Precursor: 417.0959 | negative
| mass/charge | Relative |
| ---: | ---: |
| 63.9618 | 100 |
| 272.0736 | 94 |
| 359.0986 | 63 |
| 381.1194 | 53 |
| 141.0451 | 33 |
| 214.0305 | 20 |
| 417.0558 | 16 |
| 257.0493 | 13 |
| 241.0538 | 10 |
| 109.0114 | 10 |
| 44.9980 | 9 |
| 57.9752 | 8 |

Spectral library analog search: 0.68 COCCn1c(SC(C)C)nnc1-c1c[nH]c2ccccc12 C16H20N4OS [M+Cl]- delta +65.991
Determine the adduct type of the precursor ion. [M+Cl]-
Which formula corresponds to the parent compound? C20H19FN4OS
Mass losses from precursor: ClH (hydrogen chloride) to 381.1194
Candidate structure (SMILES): COCCn1c(SCc2ccccc2F)nnc1-c1c[nH]c2ccccc12
Instrument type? Orbitrap ID-X
Collision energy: stepped or merged NCE 15/20/60
